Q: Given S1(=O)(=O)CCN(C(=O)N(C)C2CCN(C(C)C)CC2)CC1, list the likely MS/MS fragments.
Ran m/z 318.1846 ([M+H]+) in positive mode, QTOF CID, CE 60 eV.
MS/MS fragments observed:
```
	67.055 0.05 = C5H7+
	70.029 0.02 = C3H4NO+
	82.066 0.16 = C5H8N+
	84.081 1.00 = C5H10N+
	124.113 0.03 = C8H14N+
	126.128 0.55 = C8H16N+
	136.042 0.05 = C4H10NO2S+
```
